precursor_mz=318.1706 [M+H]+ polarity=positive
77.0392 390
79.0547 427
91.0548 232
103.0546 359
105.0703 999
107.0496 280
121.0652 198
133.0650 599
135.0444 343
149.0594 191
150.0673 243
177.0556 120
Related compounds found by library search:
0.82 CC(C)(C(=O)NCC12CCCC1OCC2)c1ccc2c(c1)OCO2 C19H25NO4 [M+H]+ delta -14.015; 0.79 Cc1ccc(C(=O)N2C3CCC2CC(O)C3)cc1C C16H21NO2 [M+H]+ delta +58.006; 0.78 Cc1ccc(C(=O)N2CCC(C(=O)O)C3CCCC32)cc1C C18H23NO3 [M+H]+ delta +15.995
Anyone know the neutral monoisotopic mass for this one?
317.1627
Molecular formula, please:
C18H23NO4
Can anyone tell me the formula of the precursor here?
C18H24NO4+
Fragment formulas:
133.0650 C9H9O+, 105.0703 C8H9+, 103.0546 C8H7+, 79.0547 C6H7+, 77.0392 C6H5+
Deduced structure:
CC1(C)CC(=O)Oc2ccc(OCC(=O)NC3CCCC3)cc21
MS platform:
Bruker timsTOF Pro 2
Collision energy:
60 eV
CCS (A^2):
189.3
